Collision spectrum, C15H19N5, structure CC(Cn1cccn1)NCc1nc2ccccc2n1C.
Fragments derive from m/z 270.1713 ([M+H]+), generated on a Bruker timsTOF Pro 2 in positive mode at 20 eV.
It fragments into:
s (> 30 %): 133.0764, 145.0765, 270.1720. m (5–30 %): 138.1029, 202.1348. w (≤ 5 %): 213.1133.
CCS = 159.7
